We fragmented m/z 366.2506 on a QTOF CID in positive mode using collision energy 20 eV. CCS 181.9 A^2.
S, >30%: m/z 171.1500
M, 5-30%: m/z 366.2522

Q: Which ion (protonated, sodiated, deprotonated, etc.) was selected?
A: [M+H]+
Q: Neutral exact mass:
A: 365.2427
Q: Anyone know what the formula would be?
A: C18H31N5O3
Q: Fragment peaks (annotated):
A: 171.1500 C9H19N2O+
Q: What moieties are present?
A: tertiary amine, urea, piperazine
Q: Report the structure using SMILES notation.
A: o1nc(C(C)C)nc1CCCNC(=O)N1CCN(C2CCOCC2)CC1
